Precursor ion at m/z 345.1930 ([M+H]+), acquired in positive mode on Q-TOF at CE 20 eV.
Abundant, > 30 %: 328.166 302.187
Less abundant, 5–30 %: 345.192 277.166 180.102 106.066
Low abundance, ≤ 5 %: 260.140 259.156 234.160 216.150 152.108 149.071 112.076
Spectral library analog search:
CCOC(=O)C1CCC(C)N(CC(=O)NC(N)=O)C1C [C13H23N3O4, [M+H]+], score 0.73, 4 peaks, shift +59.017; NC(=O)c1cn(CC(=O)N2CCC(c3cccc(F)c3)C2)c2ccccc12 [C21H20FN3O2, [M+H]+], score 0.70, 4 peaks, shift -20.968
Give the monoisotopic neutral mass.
344.1848
Candidate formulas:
C11H24N10OS (+0.6 ppm), C16H29N2O4P (-2.2 ppm), C18H24N4O3 (+2.6 ppm), C12H26F2N4O5 (-4.1 ppm), C18H24F4N2 (-5.3 ppm); 42 CHNOPSFCl formulas within 10 ppm
So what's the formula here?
C18H24N4O3
MS2 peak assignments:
328.166 C18H22N3O3+, 302.187 C17H24N3O2+, 180.102 C10H14NO2+
What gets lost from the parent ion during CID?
H3N (ammonia) to 328.166, CHNO (isocyanic acid) to 302.187
Molecular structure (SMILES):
NC(=O)Nc1cccc(CNC(=O)C2CCCN(C(=O)C3CC3)C2)c1
